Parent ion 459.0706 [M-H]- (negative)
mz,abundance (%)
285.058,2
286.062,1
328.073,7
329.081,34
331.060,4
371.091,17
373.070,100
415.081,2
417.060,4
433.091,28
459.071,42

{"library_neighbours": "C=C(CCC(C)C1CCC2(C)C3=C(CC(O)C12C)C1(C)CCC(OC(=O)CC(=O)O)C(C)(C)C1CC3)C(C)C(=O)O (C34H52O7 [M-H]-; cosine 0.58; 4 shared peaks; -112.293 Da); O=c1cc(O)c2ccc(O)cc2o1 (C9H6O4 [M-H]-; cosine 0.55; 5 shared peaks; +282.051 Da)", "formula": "C25H16O9", "precursor_ion": "C25H15O9-", "fragments": "417.060 C23H13O8-, 373.070 C22H13O6-, 371.091 C23H15O5-, 331.060 C20H11O5-, 329.081 C21H13O4-, 328.073 C21H12O4-", "class": "Benzopyrans / 1-benzopyrans", "smiles": "OC(=O)c1ccc2c(c1)C(=O)OC21c2ccc(OC(C)=O)cc2Oc2cc(OC(C)=O)ccc21", "name": "5-Carboxyfluorescein diacetate", "instrument": "Orbitrap ID-X", "collision_energy": "NCE 20"}
